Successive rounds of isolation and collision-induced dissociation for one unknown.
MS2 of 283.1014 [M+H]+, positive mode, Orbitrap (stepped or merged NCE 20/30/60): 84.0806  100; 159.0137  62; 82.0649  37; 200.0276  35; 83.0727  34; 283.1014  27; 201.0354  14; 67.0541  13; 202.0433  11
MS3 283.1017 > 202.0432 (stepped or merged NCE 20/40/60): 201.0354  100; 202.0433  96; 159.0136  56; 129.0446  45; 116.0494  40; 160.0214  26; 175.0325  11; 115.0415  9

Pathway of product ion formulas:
C15H15N4S+ -(C5H7N)-> C10H8N3S+
- Elemental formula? C15H14N4S
- Identify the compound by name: Remodelin
- Structure, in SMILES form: N#Cc1ccc(-c2csc(NN=C3CCCC3)n2)cc1
